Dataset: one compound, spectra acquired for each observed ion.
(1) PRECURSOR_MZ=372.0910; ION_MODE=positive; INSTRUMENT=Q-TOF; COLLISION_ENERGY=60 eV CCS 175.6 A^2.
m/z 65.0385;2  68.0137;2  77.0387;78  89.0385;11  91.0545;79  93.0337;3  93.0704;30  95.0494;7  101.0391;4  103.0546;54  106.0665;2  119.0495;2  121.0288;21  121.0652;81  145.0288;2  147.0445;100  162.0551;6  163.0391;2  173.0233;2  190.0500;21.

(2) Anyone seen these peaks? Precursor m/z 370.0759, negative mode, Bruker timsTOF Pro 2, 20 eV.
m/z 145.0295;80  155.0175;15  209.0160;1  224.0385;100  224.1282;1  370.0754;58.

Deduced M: 371.0837 from 372.0910 as [M+H]+; 371.0832 from 370.0759 as [M-H]-.
{"formula": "C19H17NO5S", "fragments": "from the [M+H]+ precursor, 190.0500 C10H8NO3+; 147.0445 C9H7O2+; 103.0546 C8H7+; 91.0545 C7H7+; 77.0387 C6H5+", "smiles": "CC(NC(=O)c1cc(=O)c2ccccc2o1)c1ccc(S(C)(=O)=O)cc1"}
